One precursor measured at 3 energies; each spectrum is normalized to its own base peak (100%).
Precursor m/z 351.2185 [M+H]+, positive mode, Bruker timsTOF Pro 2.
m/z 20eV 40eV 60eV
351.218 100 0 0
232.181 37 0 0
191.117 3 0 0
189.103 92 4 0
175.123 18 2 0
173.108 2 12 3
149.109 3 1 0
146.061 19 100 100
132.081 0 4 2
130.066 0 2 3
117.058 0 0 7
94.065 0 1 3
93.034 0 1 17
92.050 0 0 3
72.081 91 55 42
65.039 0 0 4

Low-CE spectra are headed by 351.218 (C21H27N4O+); high-CE spectra are headed by 146.061 (C9H8NO+).
- Which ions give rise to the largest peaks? 232.181 C14H22N3+; 189.103 C11H13N2O+; 175.123 C11H15N2+; 173.108 C11H13N2+; 146.061 C9H8NO+; 72.081 C4H10N+
- Neutral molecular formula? C21H26N4O
- Connectivity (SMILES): CC(c1nc2ccccc2o1)N(C)CC1CCN(C)C1c1cccnc1
